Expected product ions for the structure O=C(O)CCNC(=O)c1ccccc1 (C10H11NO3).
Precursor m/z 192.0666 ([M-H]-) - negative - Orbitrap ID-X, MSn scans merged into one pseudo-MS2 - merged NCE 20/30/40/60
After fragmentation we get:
41.998 0.93 / 120.045 1.00 / 192.066 0.31
